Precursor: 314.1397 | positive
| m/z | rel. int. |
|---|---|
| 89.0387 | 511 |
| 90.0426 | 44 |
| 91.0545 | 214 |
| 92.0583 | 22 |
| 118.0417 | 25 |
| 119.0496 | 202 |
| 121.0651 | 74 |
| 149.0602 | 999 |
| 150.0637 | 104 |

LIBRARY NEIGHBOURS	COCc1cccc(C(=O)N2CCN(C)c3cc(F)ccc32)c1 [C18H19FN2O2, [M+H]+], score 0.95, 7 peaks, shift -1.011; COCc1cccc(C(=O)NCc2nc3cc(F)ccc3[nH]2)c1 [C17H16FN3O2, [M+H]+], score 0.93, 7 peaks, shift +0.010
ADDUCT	[M+H]+
NEUTRAL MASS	313.1314
FORMULA	C18H19NO4
SMILES	c1cc(C(=O)NCCc2ccc3c(c2)OCO3)ccc1COC
INSTRUMENT	Bruker timsTOF Pro 2
COLLISION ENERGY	40 eV
CCS	176.4
